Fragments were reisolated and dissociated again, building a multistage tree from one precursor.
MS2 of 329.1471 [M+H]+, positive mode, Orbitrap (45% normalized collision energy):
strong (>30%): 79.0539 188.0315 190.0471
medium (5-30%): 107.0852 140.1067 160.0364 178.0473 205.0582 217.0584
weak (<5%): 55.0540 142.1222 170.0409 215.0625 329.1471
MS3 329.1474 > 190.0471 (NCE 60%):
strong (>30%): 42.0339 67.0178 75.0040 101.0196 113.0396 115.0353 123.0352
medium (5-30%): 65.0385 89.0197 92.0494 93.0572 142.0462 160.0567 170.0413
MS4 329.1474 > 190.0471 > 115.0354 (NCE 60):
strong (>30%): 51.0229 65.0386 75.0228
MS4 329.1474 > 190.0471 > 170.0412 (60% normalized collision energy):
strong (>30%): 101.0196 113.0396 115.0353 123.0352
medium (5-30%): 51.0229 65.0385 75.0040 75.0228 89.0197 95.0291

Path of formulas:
C16H20F3N2O2+ -(C8H13NO)-> C8H7F3NO+ -(FH)-> C8H6F2NO+
FORMULA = C16H19F3N2O2
SMILES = C(F)(F)(F)c1ccc(C(=O)N2CCC(O)C23CCCC3)c(C)n1
